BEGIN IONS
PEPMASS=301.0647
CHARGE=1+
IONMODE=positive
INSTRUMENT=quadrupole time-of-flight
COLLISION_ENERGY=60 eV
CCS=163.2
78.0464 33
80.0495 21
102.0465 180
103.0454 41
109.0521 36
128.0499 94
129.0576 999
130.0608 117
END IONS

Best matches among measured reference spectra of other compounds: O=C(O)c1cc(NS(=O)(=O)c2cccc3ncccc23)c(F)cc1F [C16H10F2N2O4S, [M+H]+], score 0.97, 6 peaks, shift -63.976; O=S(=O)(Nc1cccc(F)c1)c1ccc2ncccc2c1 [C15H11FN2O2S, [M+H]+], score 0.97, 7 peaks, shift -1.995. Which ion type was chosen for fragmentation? [M+H]+. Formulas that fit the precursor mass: C15H12N2O3S (+1.9 ppm), C12H19ClF2S2 (-3.5 ppm), C7H17ClN6OS2 (-6.5 ppm); 62 CHNOPSFCl formulas within 10 ppm. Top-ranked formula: C15H12N2O3S. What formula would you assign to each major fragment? 129.0576 C9H7N+; 128.0499 C9H6N+; 109.0521 C6H7NO+; 78.0464 C6H6+. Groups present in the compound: phenol; aniline nitrogen; sulfonamide; benzene ring; pyridine. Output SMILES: O=S(=O)(Nc1ccccc1O)c1cccc2ncccc12.
